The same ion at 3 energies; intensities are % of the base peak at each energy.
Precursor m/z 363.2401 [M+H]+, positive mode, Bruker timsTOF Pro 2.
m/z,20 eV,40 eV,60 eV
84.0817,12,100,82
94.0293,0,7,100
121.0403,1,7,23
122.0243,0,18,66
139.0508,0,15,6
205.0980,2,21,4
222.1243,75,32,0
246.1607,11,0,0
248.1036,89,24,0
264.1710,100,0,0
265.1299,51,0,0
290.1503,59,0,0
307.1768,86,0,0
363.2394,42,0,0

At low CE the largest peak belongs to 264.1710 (C14H22N3O2+); by high CE, 94.0293 (C5H4NO+) is largest.
Fragments: 307.1768 C15H23N4O3+, 290.1503 C15H20N3O3+, 265.1299 C12H17N4O3+, 264.1710 C14H22N3O2+, 248.1036 C12H14N3O3+, 246.1607 C14H20N3O+, 222.1243 C11H16N3O2+, 205.0980 C11H13N2O2+
Formula: C19H30N4O3
Smiles: CC(C)(C)NC(=O)N1CCC(NC(=O)c2cccc(OC(C)C)n2)CC1
